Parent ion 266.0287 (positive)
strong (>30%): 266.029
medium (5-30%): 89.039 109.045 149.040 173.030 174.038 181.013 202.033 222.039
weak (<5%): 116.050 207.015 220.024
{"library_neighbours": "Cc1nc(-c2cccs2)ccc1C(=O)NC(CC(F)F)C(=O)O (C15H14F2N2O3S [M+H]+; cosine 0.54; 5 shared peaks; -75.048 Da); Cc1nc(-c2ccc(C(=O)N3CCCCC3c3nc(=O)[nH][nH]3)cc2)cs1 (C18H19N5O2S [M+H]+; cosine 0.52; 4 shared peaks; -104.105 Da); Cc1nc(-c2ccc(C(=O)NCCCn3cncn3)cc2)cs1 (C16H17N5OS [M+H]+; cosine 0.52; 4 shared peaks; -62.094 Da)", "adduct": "[M+H]+", "candidate_formulas": "C7H11F4NOS2 (-1.5 ppm), C12H8FNO3S (+2.0 ppm), C7H15Cl2FNO2P (+4.8 ppm); 34 CHNOPSFCl formulas within 10 ppm", "formula": "C12H8FNO3S", "precursor_ion": "C12H9FNO3S+", "neutral_losses": "CO2 (carbon dioxide) to 222.039", "name": "2-[2-(3-fluoro-4-hydroxyphenyl)ethenyl]-1,3-thiazole-5-carboxylic acid", "smiles": "O=C(O)c1cnc(C=Cc2ccc(O)c(F)c2)s1", "instrument": "Bruker timsTOF Pro 2", "collision_energy": "20/40/60 eV combined", "ccs": "159.0"}
